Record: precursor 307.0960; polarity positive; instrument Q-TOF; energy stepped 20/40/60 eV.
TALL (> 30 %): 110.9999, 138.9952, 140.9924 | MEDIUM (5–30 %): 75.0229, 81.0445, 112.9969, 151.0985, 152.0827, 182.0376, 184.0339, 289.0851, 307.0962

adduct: [M+H]+
precursor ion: C14H16ClN4O2+
fragments: 182.0376 C9H9ClNO+; 152.0827 C7H10N3O+; 151.0985 C7H11N4+; 138.9952 C7H4ClO+; 110.9999 C6H4Cl+
formula: C14H15ClN4O2
rdbe: 9
smiles: O=C(Cn1cccn1)NCCNC(=O)c1ccccc1Cl
name: N-{2-[(2-chlorophenyl)formamido]ethyl}-2-(1H-pyrazol-1-yl)acetamide
